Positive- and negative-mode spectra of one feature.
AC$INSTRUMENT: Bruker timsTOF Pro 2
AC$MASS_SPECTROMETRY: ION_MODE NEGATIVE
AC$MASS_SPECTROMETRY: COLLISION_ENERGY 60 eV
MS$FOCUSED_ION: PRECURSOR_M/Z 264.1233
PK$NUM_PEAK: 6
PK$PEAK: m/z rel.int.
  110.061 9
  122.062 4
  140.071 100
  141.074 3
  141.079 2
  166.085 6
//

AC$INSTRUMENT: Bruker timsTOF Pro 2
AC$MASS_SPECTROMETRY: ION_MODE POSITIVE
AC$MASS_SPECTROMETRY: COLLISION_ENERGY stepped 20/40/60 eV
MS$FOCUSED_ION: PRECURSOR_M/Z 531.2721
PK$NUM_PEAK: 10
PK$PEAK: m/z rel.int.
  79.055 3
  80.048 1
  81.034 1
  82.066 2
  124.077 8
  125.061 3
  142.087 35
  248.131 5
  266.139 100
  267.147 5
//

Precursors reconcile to 265.1306 from 264.1233 as [M-H]-; 265.1324 from 531.2721 as [2M+H]+.
Neutral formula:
C14H19NO4
Product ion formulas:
from the [M-H]- precursor, 140.071 C7H10NO2-, 122.062 C7H8NO-, 110.061 C6H8NO-
What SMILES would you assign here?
OC(=O)C1CC2CCC1N2C(=O)C1CC2CCC1O2
